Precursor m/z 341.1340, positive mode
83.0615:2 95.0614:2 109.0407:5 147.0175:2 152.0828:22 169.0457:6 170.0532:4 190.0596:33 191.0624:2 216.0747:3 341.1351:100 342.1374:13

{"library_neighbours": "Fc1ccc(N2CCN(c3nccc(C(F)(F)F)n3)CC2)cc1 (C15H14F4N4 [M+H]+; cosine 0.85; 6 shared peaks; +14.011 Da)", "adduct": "[M+H]+", "formula": "C14H15F3N6O", "precursor_ion": "C14H16F3N6O+", "fragments": "190.0596 C7H7F3N3+, 152.0828 C7H10N3O+, 109.0407 C5H5N2O+", "smiles": "COc1ccnc(N2CCN(c3nccc(C(F)(F)F)n3)CC2)n1", "instrument": "Bruker timsTOF Pro 2", "collision_energy": "stepped 20/40/60 eV", "ccs": "177.0"}
